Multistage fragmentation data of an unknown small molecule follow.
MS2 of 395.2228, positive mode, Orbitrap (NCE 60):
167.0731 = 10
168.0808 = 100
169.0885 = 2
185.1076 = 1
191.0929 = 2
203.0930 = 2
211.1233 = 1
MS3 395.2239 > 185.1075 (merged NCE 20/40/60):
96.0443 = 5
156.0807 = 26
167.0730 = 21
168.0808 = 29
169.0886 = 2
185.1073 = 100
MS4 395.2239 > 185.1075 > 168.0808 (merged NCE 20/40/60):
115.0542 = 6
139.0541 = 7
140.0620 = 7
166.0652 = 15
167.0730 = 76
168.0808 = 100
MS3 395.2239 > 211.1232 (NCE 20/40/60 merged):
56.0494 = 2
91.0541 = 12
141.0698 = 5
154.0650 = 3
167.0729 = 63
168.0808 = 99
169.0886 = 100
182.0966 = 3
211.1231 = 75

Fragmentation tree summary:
C26H27N4+ -(C14H14N2)-> C12H13N2+ -(H3N)-> C12H10N+
C26H27N4+ -(C12H12N2)-> C14H15N2+
1. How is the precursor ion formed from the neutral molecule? [M+H]+
2. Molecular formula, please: C26H26N4
3. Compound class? Phenylpyridines
4. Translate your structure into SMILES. c1ccc(-c2ccc(CNCCNCc3ccc(-c4ccccn4)cc3)cc2)nc1
